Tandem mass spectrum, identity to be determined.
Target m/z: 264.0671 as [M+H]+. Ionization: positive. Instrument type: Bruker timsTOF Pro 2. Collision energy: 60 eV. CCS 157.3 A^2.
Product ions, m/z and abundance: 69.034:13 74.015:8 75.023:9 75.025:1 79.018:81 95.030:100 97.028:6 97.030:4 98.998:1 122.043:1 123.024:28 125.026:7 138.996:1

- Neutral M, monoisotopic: 263.0594
- Formula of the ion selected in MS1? C13H11FNO4+
- Which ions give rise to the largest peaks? 123.024 C7H4FO+; 95.030 C6H4F+; 79.018 C5H3O+
- Which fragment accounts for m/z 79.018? C5H3O+
- Lost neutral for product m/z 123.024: C6H7NO3
- So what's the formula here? C13H10FNO4
- Unsaturation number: 9
- Functional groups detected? carboxylic acid; amide; benzene ring; furan; aryl fluoride
- Proposed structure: O=C(NCc1ccc(C(=O)O)o1)c1ccc(F)cc1
- Molecule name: 5-{[(4-fluorophenyl)formamido]methyl}furan-2-carboxylic acid
